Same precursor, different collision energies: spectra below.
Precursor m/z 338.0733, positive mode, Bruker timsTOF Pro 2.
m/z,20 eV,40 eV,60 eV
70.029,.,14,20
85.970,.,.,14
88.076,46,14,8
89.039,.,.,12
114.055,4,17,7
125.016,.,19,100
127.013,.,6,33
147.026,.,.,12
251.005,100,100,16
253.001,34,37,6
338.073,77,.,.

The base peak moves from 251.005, C11H8ClN2OS+, at the lowest energy to 125.016, C7H6Cl+, at the highest.
{"adduct": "[M+H]+", "fragments": "251.005 C11H8ClN2OS+; 125.016 C7H6Cl+; 114.055 C5H8NO2+; 89.039 C7H5+; 88.076 C4H10NO+; 70.029 C3H4NO+", "formula": "C15H16ClN3O2S", "smiles": "O=C(Nc1ncc(Cc2ccccc2Cl)s1)N1CCOCC1"}
